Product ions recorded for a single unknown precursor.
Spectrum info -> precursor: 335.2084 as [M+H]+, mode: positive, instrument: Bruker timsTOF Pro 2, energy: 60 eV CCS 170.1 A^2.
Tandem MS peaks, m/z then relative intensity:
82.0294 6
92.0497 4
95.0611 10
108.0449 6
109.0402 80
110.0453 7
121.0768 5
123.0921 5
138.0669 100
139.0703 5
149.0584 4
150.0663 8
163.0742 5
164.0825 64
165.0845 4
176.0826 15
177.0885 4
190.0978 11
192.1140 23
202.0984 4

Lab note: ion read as [M+H]+, so M = 335.2084 - 1.0073 = 334.2011 Da.
21 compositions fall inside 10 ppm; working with C17H26N4O3 (+1.9 ppm; RDBE 7).
Diagnostic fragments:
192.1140 C10H14N3O+, loss of C7H13NO2
176.0826 C9H10N3O+, loss of C8H17NO2
164.0825 C8H10N3O+, loss of C9H17NO2
138.0669 C6H8N3O+, loss of C11H19NO2
109.0402 C5H5N2O+, loss of C12H22N2O2
Pieces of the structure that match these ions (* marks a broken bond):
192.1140 *C1CCN(c2nccc(OC)n2)CC1
176.0826 *Oc1ccnc(N2CCC(*)CC2)n1
109.0402 *c1nccc(OC)n1
Top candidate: 1-(4-methoxypyrimidin-2-yl)-N-methyl-N-[(oxolan-3-yl)methyl]piperidine-4-carboxamide, C17H26N4O3, SMILES COc1ccnc(N2CCC(C(=O)N(C)CC3CCOC3)CC2)n1
